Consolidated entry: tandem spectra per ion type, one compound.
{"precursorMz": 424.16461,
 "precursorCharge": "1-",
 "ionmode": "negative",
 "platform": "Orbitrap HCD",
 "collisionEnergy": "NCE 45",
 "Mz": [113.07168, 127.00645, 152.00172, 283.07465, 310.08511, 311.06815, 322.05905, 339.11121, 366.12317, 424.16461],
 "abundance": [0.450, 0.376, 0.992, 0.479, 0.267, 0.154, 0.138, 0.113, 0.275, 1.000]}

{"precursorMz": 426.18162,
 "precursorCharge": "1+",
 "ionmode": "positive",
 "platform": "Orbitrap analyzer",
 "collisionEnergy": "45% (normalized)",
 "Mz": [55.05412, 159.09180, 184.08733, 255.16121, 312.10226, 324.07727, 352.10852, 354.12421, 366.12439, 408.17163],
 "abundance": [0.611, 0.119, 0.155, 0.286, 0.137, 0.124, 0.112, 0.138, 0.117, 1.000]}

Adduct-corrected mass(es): 425.1719 from 424.16461 as [M-H]-; 425.1743 from 426.18162 as [M+H]+.
Formula	C21H24ClN7O
Fragments	from the [M-H]- precursor, 366.12317 C18H17ClN7-, 339.11121 C17H16ClN6-, 322.05905 C15H9ClN7-, 127.00645 C5H4ClN2-
Smiles	N(c1ccnc(Cl)c1)c1nccc(-c2cnc(NCC(C)(C)O)nc2CC2CC2)n1
Name	Vps34-IN-1
